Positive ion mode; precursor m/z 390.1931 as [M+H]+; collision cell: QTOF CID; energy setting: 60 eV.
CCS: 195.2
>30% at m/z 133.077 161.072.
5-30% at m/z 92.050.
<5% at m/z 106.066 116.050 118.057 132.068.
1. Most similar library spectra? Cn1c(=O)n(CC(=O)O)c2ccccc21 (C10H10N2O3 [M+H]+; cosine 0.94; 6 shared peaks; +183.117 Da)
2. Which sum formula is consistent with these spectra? C22H23N5O2
3. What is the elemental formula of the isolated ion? C22H24N5O2+
4. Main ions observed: 161.072 C9H9N2O+; 133.077 C8H9N2+; 116.050 C8H6N+; 92.050 C6H6N+
5. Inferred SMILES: Cn1c(=O)n(CC(=O)N2CCN(Cc3ccc(C#N)cc3)CC2)c2ccccc21
